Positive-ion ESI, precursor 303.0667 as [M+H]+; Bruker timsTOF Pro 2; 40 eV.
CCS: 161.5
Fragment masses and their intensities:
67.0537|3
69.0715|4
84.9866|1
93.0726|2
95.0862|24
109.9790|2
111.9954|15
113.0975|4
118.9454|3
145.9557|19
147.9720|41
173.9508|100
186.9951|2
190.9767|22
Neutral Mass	302.0589
Precursor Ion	C13H17Cl2N2O2+
Fragments	190.9767 C6H5Cl2N2O+; 173.9508 C6H2Cl2NO+; 147.9720 C5H4Cl2N+; 145.9557 C5H2Cl2N+; 95.0862 C7H11+
Formula	C13H16Cl2N2O2
Rdbe	6
Groups	amide; pyridine; aryl chloride
Smiles	CC1(C)CC(NC(=O)c2c(Cl)cncc2Cl)CCO1
